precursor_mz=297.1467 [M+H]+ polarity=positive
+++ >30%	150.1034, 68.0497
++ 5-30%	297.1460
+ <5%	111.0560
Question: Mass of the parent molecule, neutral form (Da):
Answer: 296.1386
Question: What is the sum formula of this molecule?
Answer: C15H16N6O
Question: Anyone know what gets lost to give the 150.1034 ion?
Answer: C7H5N3O
Question: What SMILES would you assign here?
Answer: C1(n2cc(C)cn2)CN(Cc2nc(-c3ccccn3)no2)C1
Question: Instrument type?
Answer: Bruker timsTOF Pro 2
Question: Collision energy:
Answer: 20 eV
Question: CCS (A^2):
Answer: 163.5
